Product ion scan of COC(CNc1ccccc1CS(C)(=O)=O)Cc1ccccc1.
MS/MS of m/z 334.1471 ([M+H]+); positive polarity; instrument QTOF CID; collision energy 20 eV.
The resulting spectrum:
| m/z | rel. int. | ion |
|---|---|---|
| 91.055 | 4 | C7H7+ |
| 117.070 | 2 | C9H9+ |
| 118.066 | 22 | C8H8N+ |
| 147.081 | 4 | C10H11O+ |
| 163.100 | 5 | C10H13NO+ |
| 198.059 | 12 | C9H12NO2S+ |
| 222.129 | 92 | C16H16N+ |
| 224.144 | 2 | C16H18N+ |
| 254.155 | 100 | C17H20NO+ |
| 302.122 | 30 | C17H20NO2S+ |
| 334.149 | 21 | C18H24NO3S+ |
CCS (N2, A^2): 170.9
